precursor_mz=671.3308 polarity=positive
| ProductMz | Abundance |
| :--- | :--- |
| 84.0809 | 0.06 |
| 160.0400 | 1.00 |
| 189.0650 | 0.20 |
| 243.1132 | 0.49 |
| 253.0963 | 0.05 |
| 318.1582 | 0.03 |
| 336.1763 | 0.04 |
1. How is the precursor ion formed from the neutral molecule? [2M+H]+
2. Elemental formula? C20H21N3O2
3. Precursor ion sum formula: C40H43N6O4+
4. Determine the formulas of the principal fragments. 243.1132 C14H15N2O2+, 189.0650 C10H9N2O2+, 160.0400 C9H6NO2+, 84.0809 C5H10N+
5. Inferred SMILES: Cc1nc2c(C(=O)N3CCCC(Nc4ccccc4)C3)cccc2o1
6. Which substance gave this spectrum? 1-(2-methyl-1,3-benzoxazole-4-carbonyl)-N-phenylpiperidin-3-amine
7. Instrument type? Bruker timsTOF Pro 2
8. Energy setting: 60 eV
9. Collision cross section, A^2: 244.4
